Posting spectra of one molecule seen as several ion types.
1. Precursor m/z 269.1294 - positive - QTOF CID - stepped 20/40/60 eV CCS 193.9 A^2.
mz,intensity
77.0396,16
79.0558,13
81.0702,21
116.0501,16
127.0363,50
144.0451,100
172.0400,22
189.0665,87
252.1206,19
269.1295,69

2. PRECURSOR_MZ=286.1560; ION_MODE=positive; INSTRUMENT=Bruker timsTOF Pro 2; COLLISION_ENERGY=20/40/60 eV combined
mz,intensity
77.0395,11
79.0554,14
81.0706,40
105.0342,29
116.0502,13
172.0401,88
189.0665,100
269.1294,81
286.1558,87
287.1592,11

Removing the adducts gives 285.1487 from 269.1294 as [M+H-NH3]+; 285.1487 from 286.1560 as [M+H]+.
Predicted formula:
C16H19N3O2
Note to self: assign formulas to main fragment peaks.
from the [M+H]+ precursor, 269.1294 C16H17N2O2+; 189.0665 C10H9N2O2+; 172.0401 C10H6NO2+; 105.0342 C7H5O+; 81.0706 C6H9+
Best-matching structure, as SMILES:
NC1CCC(NC(=O)c2cc(-c3ccccc3)on2)CC1
Which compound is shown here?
N-(4-aminocyclohexyl)-5-phenyl-1,2-oxazole-3-carboxamide
